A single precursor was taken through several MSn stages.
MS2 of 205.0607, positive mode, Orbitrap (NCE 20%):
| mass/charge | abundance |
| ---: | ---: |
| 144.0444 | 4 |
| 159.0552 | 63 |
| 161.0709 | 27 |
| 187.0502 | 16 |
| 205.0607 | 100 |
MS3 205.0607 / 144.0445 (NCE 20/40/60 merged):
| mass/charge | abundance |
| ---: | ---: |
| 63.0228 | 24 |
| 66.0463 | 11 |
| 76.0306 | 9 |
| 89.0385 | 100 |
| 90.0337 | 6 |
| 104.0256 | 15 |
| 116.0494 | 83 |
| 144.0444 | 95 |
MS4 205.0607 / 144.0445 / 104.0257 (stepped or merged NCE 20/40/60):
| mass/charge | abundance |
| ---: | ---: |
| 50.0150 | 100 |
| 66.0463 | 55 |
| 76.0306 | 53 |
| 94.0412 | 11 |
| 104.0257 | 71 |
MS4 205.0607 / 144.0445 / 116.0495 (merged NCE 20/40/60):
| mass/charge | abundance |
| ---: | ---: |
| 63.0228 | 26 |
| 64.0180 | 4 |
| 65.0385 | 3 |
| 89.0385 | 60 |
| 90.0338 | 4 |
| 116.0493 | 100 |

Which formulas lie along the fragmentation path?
C10H9N2O3+, minus CH3NO2 gives C9H6NO+, minus C2H2N gives C7H4O+
C10H9N2O3+, minus CH3NO2 gives C9H6NO+, minus CO gives C8H6N+
{"adduct": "[M+H]+", "formula": "C10H8N2O3", "smiles": "O=C(O)Cc1n[nH]c(=O)c2ccccc12"}
